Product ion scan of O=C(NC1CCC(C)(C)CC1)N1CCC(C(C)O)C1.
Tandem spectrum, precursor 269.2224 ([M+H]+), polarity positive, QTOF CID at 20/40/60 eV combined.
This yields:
        m/z intensidade  atribuição
     81.071           2       C6H9+
     98.097          51     C6H12N+
    116.108          86    C6H14NO+
    142.087           8   C7H12NO2+
    159.113           3  C7H15N2O2+
    269.223         100 C15H29N2O2+
Ion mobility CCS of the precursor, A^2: 171.3
